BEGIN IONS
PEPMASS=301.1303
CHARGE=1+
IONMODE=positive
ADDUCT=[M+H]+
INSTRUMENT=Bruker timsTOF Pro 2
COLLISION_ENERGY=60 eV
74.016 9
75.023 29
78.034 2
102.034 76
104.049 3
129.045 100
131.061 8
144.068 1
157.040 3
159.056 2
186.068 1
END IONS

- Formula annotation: C15H16N4O3
- Candidate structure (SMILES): CNC(=O)C1CN(C(=O)c2ccnc3ccncc23)CCO1
- Compound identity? N-methyl-4-(1,6-naphthyridine-4-carbonyl)morpholine-2-carboxamide
